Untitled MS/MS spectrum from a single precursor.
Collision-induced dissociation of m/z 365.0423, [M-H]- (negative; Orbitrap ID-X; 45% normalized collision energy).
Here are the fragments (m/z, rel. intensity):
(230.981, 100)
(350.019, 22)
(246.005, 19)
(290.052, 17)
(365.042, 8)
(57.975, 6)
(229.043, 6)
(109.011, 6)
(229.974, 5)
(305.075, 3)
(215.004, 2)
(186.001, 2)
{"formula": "C19H14N2O2S2", "smiles": "c1cc(-c2csc3[nH]c(=S)n(-c4ccccc4)c(=O)c23)ccc1OC"}
